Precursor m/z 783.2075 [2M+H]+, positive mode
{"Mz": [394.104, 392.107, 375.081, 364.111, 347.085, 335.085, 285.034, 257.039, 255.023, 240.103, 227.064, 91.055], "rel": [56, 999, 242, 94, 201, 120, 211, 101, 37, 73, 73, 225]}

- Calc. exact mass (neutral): 391.0991
- Based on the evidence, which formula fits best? C21H17N3O3S
- MS2 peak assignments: 364.111 C20H18N3O2S+; 255.023 C13H7N2O2S+; 240.103 C15H14NO2+; 91.055 C7H7+
- Compound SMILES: O=C(NCc1ccccc1)c1cccc(OCc2nc(-c3ccsc3)no2)c1
- Identify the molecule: N-benzyl-3-{[3-(thiophen-3-yl)-1,2,4-oxadiazol-5-yl]methoxy}benzamide
- Instrument: Bruker timsTOF Pro 2
- CE: 40 eV
- Collision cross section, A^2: 266.5
